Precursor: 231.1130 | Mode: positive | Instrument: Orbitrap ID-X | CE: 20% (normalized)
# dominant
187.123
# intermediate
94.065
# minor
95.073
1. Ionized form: [M+H]+
2. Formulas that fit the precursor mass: C5H16ClFN6O (-0.4 ppm), C13H14N2O2 (+0.9 ppm), C10H18ClF3 (+3.5 ppm); 7 CHNOPSFCl formulas within 5 ppm
3. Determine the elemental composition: C13H14N2O2
4. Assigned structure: O=C(O)c1cc(C)n(Cc2ccccn2)c1C
